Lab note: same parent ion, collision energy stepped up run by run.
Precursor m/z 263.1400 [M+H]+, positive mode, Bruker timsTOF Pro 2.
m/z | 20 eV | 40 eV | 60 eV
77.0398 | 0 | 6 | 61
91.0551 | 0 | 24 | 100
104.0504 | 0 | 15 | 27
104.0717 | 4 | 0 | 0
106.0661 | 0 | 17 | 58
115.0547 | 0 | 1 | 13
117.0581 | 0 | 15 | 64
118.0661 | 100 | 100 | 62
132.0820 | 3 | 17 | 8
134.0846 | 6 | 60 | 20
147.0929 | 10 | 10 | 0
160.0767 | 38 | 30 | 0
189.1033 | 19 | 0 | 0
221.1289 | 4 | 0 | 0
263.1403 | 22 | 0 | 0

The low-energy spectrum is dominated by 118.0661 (C8H8N+), the high-energy spectrum by 91.0551 (C7H7+).
Formula: C14H18N2O3
Smiles: CCOC(=O)CNC1CC(=O)N(c2ccccc2)C1
